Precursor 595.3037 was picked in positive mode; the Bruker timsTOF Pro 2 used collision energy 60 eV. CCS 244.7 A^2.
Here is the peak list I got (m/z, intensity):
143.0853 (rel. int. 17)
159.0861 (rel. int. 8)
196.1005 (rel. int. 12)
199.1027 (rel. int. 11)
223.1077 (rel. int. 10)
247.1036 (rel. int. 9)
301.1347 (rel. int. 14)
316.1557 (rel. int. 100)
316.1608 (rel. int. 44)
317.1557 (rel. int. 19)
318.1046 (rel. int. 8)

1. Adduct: [2M+H]+
2. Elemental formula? C17H19N3O2
3. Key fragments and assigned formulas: 196.1005 C13H12N2+
4. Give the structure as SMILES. CCN1CCN(C(=O)c2ccc(=O)n(C)c2)c2ccccc21
